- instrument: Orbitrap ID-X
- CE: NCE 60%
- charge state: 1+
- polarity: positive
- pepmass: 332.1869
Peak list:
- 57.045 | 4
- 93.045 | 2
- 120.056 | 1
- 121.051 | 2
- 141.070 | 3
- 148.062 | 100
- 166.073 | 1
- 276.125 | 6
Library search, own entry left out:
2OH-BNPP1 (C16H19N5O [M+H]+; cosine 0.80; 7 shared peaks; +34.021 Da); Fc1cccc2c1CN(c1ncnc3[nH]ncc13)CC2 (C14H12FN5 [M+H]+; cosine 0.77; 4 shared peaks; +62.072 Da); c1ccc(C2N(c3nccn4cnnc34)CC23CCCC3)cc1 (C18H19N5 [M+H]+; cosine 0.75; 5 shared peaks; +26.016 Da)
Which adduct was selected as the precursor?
[M+H]+
exact_mass_neutral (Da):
331.1797
Elemental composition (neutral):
C20H21N5
RDBE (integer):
13
Structure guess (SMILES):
CC(C)(C)n1nc(Cc2cccc3ccccc23)c2c(N)ncnc21
